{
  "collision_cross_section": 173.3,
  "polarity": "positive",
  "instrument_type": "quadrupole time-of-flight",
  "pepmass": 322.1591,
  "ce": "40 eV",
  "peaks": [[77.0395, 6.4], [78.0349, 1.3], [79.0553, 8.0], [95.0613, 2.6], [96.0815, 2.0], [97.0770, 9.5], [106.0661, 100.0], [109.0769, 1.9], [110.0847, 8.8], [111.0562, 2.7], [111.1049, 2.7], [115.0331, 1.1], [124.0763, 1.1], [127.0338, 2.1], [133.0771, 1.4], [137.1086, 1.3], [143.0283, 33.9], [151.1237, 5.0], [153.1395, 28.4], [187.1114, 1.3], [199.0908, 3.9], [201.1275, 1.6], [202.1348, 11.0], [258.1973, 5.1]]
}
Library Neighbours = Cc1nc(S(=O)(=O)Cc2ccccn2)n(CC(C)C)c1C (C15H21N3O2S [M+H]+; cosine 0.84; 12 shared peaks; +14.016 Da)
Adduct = [M+H]+
Formula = C16H23N3O2S
Fragments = 153.1395 C9H17N2+, 143.0283 C5H7N2OS+, 110.0847 C6H10N2+, 106.0661 C7H8N+, 97.0770 C5H9N2+
Smiles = CCCCn1c(S(=O)(=O)Cc2ncccc2C)nc(C)c1C
